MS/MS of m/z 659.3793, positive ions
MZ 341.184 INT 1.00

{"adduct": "[2M+Na]+", "neutral_mass": "318.1943", "formula": "C18H26N2O3", "fragments": "341.184 C18H26N2NaO3+", "instrument": "Bruker timsTOF Pro 2", "collision_energy": "stepped 20/40/60 eV", "ccs": "250.7"}
